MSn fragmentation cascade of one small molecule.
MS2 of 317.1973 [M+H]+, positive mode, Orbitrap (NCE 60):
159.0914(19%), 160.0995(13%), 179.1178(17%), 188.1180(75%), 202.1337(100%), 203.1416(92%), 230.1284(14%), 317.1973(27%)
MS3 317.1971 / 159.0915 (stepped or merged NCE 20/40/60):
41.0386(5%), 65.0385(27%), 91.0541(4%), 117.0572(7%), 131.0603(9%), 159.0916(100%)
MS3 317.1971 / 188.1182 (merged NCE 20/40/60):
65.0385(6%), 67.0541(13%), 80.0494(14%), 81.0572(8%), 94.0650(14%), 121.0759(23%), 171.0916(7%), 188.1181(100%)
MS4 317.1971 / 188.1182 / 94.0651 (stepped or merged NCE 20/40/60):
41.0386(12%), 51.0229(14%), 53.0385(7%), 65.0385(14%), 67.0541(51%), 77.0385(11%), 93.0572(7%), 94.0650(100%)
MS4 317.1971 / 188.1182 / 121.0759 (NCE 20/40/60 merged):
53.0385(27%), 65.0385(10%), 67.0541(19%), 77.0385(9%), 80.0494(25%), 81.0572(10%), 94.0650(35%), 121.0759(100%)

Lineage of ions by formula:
C17H25N4O2+, minus C7H14N2O2 gives C10H11N2+
C17H25N4O2+, minus C6H11NO2 gives C11H14N3+, minus C5H6N2 gives C6H8N+
C17H25N4O2+, minus C6H11NO2 gives C11H14N3+, minus C4H5N gives C7H9N2+
formula: C17H24N4O2
smiles: CN(CC(=O)N1CCOCC1)c1nc(C2CC2)nc2c1CCC2
